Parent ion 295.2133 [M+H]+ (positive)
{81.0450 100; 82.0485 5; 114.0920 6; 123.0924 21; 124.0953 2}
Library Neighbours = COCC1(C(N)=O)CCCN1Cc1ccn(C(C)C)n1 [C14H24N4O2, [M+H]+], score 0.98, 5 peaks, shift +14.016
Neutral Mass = 294.2056
Candidate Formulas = C8H26N10S (-0.8 ppm), C15H26N4O2 (+1.5 ppm), C13H25F3N4 (+9.8 ppm); 10 CHNOPSFCl formulas within 10 ppm
Formula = C15H26N4O2
Rdbe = 5
Smiles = CNC(=O)C1(COC)CCCN1Cc1ccnn1C(C)C
Instrument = Bruker timsTOF Pro 2
Collision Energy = 40 eV
Ccs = 169.3
